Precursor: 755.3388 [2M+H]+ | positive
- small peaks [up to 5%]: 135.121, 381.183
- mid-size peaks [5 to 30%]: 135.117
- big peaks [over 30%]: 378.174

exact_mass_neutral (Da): 377.1661. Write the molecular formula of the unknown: C20H27NO4S. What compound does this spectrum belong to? N-(adamantan-1-yl)-2-(4-methanesulfonylphenoxy)propanamide. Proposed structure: CC(Oc1ccc(S(C)(=O)=O)cc1)C(=O)NC12CC3CC(CC(C3)C1)C2. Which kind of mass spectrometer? Bruker timsTOF Pro 2. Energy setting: 40 eV. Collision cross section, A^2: 267.5.
